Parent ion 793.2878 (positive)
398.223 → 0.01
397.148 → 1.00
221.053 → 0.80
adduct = [2M+H]+
formula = C21H18F2N4O2
instrument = Bruker timsTOF Pro 2
collision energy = stepped 20/40/60 eV
ccs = 282.4
